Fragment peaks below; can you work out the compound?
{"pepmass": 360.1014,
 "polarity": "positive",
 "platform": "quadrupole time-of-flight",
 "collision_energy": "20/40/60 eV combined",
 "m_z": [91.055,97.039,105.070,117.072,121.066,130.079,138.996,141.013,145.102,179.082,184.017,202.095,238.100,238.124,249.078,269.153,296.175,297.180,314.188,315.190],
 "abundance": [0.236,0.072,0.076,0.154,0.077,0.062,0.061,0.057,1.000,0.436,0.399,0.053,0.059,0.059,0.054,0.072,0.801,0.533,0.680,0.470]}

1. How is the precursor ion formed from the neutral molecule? [M+H]+
2. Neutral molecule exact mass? 359.0940
3. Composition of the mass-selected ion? C17H18N3O4S+
4. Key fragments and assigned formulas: 141.013 C5H5N2OS+, 138.996 C5H3N2OS+, 121.066 C8H9O+, 105.070 C8H9+, 91.055 C7H7+
5. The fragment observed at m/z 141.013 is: C5H5N2OS+
6. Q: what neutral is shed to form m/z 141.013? C12H13NO3
7. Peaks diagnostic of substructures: 91.055 = benzyl/tropylium
8. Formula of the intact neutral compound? C17H17N3O4S
9. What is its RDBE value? 11
10. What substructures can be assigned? amide; methoxy; benzene ring; thiophene
11. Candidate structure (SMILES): COc1ccccc1CN(C)C(=O)Cn1nc(-c2cccs2)oc1=O
